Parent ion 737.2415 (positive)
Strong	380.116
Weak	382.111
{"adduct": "[2M+Na]+", "formula": "C17H19N5O2S", "rdbe": "11", "instrument": "Bruker timsTOF Pro 2", "collision_energy": "60 eV", "ccs": "266.4"}
